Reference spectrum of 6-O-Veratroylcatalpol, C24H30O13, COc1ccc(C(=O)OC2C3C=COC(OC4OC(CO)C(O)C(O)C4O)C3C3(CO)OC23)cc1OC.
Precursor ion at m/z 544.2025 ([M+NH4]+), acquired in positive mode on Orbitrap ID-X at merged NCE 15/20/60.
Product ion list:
mz,intensity
69.033,38
79.054,92
81.033,34
81.070,93
85.028,32
91.054,127
95.049,59
107.049,24
109.065,56
119.049,64
121.028,47
137.060,45
147.044,24
155.070,52
165.055,859
183.065,999
329.102,29
347.113,56
365.123,82
466.147,126
